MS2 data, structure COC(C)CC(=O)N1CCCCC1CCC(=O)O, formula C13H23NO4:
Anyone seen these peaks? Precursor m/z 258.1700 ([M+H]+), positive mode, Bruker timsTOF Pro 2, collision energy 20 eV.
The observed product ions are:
258.1707	26
226.1447	24
184.0975	3
166.0873	6
158.1185	54
140.1077	100
138.0923	5
Collision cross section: 155.8
